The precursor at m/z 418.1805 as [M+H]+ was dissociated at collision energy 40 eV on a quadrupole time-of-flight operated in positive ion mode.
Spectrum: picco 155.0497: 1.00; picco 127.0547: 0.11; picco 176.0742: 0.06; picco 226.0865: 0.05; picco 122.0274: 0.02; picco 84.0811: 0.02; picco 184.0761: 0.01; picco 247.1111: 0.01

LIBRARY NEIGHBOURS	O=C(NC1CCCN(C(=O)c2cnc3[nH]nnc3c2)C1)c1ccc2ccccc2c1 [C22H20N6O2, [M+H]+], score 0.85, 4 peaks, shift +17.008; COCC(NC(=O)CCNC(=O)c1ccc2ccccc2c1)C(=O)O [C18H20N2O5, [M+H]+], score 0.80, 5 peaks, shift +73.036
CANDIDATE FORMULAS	C12H26F6N5O2P (+0.9 ppm), C21H27N3O4S (+2.4 ppm), C21H28ClN5S (-5.2 ppm), C17H31Cl2F2N3O2 (-7.0 ppm); 127 CHNOPSFCl formulas within 10 ppm
FORMULA	C21H27N3O4S
FRAGMENTS	226.0865 C14H12NO2+; 176.0742 C7H14NO2S+; 155.0497 C11H7O+; 127.0547 C10H7+
SMILES	CCS(=O)(=O)N1CCC(NC(=O)CCNC(=O)c2ccc3ccccc3c2)CC1
NAME	N-[1-(ethanesulfonyl)piperidin-4-yl]-3-[(naphthalen-2-yl)formamido]propanamide
